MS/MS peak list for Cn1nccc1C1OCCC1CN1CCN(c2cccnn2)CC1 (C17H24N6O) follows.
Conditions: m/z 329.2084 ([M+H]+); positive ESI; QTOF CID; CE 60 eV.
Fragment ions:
mz: 79.0290, int: 0.08 (C4H3N2+)
mz: 80.0497, int: 0.08 (C5H6N+)
mz: 81.0448, int: 0.08 (C4H5N2+)
mz: 82.0654, int: 0.05 (C5H8N+)
mz: 93.0452, int: 0.04 (C5H5N2+)
mz: 95.0606, int: 0.14 (C5H7N2+)
mz: 96.0558, int: 0.30 (C4H6N3+)
mz: 105.0451, int: 0.03 (C6H5N2+)
mz: 106.0403, int: 0.04 (C5H4N3+)
mz: 106.0522, int: 0.03 (C6H6N2+)
mz: 108.0565, int: 0.05 (C5H6N3+)
mz: 120.0559, int: 0.17 (C6H6N3+)
mz: 121.0760, int: 0.03 (C7H9N2+)
mz: 122.0715, int: 1.00 (C6H8N3+)
mz: 133.0633, int: 0.06
mz: 148.0873, int: 0.75 (C8H10N3+)
CCS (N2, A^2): 171.1
